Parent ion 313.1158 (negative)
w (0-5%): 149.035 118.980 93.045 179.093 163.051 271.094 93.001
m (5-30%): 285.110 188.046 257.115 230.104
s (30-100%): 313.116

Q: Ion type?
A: [M-H]-
Q: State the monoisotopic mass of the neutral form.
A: 314.1240
Q: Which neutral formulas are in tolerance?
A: C18H16F2N2O (0.0 ppm), C13H14N8O2 (-2.9 ppm), C15H23ClN2OS (+3.5 ppm), C15H17F3N2O2 (-3.6 ppm), C10H23N2O7P (-3.9 ppm); 24 CHNOPSFCl formulas within 5 ppm
Q: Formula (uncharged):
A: C13H14N8O2
Q: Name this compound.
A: Molidustat
Q: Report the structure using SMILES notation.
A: O=c1c(-n2ccnn2)c[nH]n1-c1cc(N2CCOCC2)ncn1
Q: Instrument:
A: Orbitrap ID-X
Q: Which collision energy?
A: merged NCE 20/30/60
